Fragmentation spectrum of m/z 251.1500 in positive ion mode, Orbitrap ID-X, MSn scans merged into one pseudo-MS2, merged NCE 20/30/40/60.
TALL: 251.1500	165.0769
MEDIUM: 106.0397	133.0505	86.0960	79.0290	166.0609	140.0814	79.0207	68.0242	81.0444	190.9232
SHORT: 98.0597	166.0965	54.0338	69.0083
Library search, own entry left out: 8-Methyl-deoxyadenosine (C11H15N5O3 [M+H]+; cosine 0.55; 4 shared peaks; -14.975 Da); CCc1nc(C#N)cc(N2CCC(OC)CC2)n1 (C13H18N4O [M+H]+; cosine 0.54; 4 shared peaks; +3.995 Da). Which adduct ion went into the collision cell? [M+H-H2O]+. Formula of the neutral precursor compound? C12H20N4O3. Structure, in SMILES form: COCc1ccnc(NC(=O)NC(CO)C(C)C)n1.
